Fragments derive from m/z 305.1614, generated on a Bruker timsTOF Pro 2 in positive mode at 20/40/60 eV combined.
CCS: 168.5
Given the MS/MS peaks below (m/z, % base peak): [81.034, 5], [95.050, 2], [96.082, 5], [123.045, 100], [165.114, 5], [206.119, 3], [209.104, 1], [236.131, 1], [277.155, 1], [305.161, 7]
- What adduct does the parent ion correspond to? [M+H]+
- Exact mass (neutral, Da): 304.1535
- Give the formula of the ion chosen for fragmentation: C15H21N4O3+
- Which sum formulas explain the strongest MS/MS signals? 206.119 C12H16NO2+, 165.114 C8H13N4+, 123.045 C7H7O2+, 96.082 C6H10N+, 81.034 C5H5O+
- The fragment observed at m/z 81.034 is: C5H5O+
- Seeing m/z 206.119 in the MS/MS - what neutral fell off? C3H5N3O
- Write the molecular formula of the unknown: C15H20N4O3
- What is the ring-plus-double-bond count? 8
- Functional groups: amide, alcohol, piperidine, furan
- Which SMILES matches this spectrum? n1(CC2(O)CCCN(C(=O)c3cc(C)oc3C)C2)ccnn1
- Can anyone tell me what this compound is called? 1-(2,5-dimethylfuran-3-carbonyl)-3-[(1H-1,2,3-triazol-1-yl)methyl]piperidin-3-ol
